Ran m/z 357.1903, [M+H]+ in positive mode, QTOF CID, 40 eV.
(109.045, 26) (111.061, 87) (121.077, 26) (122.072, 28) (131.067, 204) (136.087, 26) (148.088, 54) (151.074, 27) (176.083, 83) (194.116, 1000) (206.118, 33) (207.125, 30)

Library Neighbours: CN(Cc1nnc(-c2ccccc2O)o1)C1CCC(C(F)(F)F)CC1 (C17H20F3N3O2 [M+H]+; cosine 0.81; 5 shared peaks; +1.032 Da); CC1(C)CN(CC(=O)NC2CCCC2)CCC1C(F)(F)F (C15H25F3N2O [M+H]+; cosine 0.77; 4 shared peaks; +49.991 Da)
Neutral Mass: 356.1824
Formula: C17H23F3N4O
Fragments: 194.116 C9H15F3N+, 176.083 C9H10N3O+, 131.067 C7H9F2+
Smiles: Cc1c(-c2cc(CN(C)C3CCCCC3C(F)(F)F)on2)cnn1C
